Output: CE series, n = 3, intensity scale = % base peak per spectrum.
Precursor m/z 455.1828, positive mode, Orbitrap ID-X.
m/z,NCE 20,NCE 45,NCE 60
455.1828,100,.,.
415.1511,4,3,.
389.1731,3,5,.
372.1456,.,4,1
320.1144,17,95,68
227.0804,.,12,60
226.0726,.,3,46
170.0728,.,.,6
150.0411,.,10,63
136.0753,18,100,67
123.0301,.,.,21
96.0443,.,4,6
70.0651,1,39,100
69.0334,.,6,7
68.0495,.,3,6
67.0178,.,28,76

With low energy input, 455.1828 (C25H23N6O3+) is the prominent product ion; with high energy input, 70.0651 (C4H8N+) is.
adduct	[M+H]+
fragments	320.1144 C17H14N5O2+; 226.0726 C11H8N5O+; 150.0411 C5H4N5O+; 136.0753 C8H10NO+; 70.0651 C4H8N+; 67.0178 C4H3O+
formula	C25H22N6O3
name	Tirabrutinib
smiles	CC#CC(=O)N1CCC(n2c(=O)n(-c3ccc(Oc4ccccc4)cc3)c3c(N)ncnc32)C1
